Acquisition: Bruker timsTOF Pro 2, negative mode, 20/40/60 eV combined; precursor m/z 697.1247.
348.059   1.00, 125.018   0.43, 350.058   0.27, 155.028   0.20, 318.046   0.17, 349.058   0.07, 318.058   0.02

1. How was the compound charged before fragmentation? [2M-H]-
2. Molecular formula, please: C16H16ClN3O2S
3. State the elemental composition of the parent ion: C32H31Cl2N6O4S2-
4. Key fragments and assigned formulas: 125.018 C5H5N2S-
5. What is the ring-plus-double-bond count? 10
6. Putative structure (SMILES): O=C(Nc1nc2c(s1)COCC2)NC1(c2cccc(Cl)c2)CC1
